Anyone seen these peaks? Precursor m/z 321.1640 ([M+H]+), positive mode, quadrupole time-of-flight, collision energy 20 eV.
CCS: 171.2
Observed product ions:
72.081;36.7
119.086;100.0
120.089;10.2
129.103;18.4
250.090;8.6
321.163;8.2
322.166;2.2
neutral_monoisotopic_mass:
320.1558
Precursor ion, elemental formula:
C17H25N2O2S+
Interpreted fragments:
250.090 C13H16NO2S+, 129.103 C6H13N2O+, 119.086 C9H11+, 72.081 C4H10N+
Propose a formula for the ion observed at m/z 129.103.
C6H13N2O+
What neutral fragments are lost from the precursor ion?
C4H9N (pyrrolidine) to 250.090
Composition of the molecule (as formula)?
C17H24N2O2S
What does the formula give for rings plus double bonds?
7
Name:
2-{[(2,5-dimethylphenyl)methyl]sulfanyl}-N-[2-oxo-2-(pyrrolidin-1-yl)ethyl]acetamide
Please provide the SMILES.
Cc1ccc(C)c(CSCC(=O)NCC(=O)N2CCCC2)c1
